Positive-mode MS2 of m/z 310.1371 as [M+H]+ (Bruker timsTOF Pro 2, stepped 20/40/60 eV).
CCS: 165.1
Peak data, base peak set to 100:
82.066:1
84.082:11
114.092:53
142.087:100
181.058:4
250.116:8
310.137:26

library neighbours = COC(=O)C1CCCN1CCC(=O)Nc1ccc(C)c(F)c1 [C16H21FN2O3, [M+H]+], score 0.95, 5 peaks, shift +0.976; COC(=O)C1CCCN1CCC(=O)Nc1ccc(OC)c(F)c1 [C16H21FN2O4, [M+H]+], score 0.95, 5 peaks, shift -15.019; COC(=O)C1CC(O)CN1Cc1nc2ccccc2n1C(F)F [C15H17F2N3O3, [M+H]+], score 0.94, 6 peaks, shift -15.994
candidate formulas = C18H19N3S (-0.5 ppm), C17H21ClFNO (+0.8 ppm), C15H17F2N3O2 (+3.0 ppm), C11H24N3O3PS (+7.2 ppm), C8H14F3N9O (+8.0 ppm); 31 CHNOPSFCl formulas within 10 ppm
formula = C15H17F2N3O2
fragments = 142.087 C7H12NO2+; 114.092 C6H12NO+; 84.082 C5H10N+
groups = ester, methoxy, tertiary amine, benzene ring, pyrrolidine, imidazole
smiles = c12ccccc1nc(CN1CCCC1C(=O)OC)n2C(F)F
